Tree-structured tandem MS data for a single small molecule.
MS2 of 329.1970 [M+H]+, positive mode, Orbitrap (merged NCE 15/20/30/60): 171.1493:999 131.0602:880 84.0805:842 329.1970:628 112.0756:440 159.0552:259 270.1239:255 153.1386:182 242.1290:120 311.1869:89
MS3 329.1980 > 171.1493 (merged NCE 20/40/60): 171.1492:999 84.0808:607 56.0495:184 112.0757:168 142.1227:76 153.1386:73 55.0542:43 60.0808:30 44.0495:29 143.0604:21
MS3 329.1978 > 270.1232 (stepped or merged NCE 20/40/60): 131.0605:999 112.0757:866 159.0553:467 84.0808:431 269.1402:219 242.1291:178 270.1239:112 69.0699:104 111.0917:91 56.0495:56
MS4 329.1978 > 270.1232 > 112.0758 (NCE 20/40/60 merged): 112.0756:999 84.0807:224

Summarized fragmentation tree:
C18H25N4O2+ -(C9H6N2O)-> C9H19N2O+
C18H25N4O2+ -(C3H9N)-> C15H16N3O2+ -(C9H6N2O)-> C6H10NO+
{"formula": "C18H24N4O2", "smiles": "CCCNC(=O)C1CCCN(C(=O)Cc2ccc3cn[nH]c3c2)C1"}
